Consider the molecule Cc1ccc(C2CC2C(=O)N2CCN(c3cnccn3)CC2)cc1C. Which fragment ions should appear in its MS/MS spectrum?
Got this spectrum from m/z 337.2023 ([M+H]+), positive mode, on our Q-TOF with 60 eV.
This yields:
(91.055,5) [C7H7+]; (105.071,17) [C8H9+]; (115.055,26) [C9H7+]; (117.071,6) [C9H9+]; (122.072,10) [C6H8N3+]; (127.055,8) [C10H7+]; (128.063,15) [C10H8+]; (129.071,35) [C10H9+]; (130.079,36) [C10H10+]; (141.070,4) [C11H9+]; (145.102,11) [C11H13+]; (153.071,10) [C12H9+]; (154.078,5) [C12H10+]; (155.086,12) [C12H11+]; (157.066,42) [C11H9O+]; (158.073,100)
Ion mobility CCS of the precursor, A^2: 181.0
